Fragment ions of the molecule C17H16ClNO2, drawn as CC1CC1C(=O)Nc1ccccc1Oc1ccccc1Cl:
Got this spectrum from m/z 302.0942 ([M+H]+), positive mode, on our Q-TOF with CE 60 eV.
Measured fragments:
MEDIUM, 5–30 %: 154.0654 [C11H8N+], 183.0678 [C12H9NO+], 106.0292 [C6H4NO+], 78.0341 [C5H4N+], 111.0005 [C6H4Cl+], 168.0573, 132.0815 [C9H10N+], 128.0495 [C9H6N+], 211.0622 [C13H9NO2+], 185.0838 [C12H11NO+], 156.0812 [C11H10N+], 98.9999 [C5H4Cl+], 139.0545 [C11H7+], 182.0611 [C12H8NO+], 80.0500 [C5H6N+], 104.0499 [C7H6N+], 128.0617, 115.0554 | STRONG, > 30 %: 93.0576 [C6H7N+], 83.0498 [C5H7O+]
Ion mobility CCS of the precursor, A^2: 168.4
